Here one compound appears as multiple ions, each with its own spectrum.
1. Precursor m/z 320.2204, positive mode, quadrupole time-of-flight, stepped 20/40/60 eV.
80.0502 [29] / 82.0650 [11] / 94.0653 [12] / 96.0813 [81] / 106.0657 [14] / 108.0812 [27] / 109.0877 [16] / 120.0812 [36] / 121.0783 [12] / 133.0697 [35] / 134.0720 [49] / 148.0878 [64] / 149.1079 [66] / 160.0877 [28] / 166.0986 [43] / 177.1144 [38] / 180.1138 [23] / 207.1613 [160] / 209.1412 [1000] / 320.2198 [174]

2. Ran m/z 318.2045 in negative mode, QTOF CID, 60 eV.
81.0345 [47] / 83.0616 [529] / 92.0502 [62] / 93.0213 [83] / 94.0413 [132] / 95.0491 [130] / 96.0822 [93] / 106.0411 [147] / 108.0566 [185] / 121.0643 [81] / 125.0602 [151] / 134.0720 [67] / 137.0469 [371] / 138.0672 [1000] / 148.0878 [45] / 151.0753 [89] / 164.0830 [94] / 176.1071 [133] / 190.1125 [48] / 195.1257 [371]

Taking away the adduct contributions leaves 319.2131 from 320.2204 as [M+H]+, 319.2118 from 318.2045 as [M-H]-.
{"formula": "C15H25N7O", "fragments": "from the [M+H]+ precursor, 209.1412 C10H17N4O+; 207.1613 C11H19N4+; 148.0878 C8H10N3+; 134.0720 C7H8N3+; 96.0813 C6H10N+", "smiles": "COCc1n[nH]c(C2CCCCN2Cc2ncnn2C(C)C)n1"}
